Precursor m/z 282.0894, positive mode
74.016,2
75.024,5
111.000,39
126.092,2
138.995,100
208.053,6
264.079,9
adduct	[M+H]+
formula	C14H16ClNO3
rdbe	7
smiles	Clc1ccccc1C(=O)N(CC(C)C(=O)O)C1CC1
instrument	Bruker timsTOF Pro 2
collision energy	20/40/60 eV combined
ccs	155.7
